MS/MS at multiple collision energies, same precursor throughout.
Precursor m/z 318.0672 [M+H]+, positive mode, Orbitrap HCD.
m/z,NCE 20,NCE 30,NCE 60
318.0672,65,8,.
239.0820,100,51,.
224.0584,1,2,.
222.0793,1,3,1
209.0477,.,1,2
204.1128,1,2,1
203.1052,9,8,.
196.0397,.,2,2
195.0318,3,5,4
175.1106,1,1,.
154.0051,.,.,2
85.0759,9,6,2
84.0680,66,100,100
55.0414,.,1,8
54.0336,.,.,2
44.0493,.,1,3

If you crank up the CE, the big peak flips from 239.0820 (C11H14ClN3O+) to 84.0680 (C4H8N2+).
formula	C12H16ClN3O3S
class	Benzenoids > Benzene and substituted derivatives > Sulfanilides
name	Dabuzalgron
smiles	Cc1c(OCC2=NCCN2)ccc(Cl)c1NS(C)(=O)=O
